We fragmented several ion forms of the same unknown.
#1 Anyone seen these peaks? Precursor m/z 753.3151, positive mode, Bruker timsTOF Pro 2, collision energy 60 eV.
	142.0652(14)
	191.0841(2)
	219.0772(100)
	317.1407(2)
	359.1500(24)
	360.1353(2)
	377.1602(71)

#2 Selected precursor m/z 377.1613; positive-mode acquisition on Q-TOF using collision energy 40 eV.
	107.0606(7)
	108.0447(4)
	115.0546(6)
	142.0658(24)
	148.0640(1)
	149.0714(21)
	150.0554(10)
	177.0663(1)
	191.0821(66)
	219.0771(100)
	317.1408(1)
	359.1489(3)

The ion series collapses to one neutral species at 376.1539 from 753.3151 as [2M+H]+, 376.1540 from 377.1613 as [M+H]+.
{"formula": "C21H20N4O3", "fragments": "from the [M+H]+ precursor, 219.0771 C11H11N2O3+; 191.0821 C10H11N2O2+; 149.0714 C8H9N2O+; 142.0658 C10H8N+", "smiles": "CC(=O)Nc1cc(NC(C)=O)cc(C(=O)NCc2nccc3ccccc23)c1"}
